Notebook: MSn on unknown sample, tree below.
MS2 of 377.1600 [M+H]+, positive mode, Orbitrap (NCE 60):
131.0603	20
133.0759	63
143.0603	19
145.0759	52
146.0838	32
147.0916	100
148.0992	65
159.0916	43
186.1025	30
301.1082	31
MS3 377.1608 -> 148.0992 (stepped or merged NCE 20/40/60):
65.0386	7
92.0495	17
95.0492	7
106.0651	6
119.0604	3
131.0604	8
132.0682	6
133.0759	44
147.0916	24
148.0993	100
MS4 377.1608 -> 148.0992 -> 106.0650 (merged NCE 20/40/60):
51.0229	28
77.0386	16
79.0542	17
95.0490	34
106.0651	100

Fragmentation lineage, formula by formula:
C21H21N4O3+ -(C12H9N2O3)-> C9H12N2+ -(C2H4N)-> C7H8N+
Formula	C21H20N4O3
Smiles	COC(=O)c1cc(C(=O)N2CCN(C)c3ccccc32)n(-c2ccccc2)n1
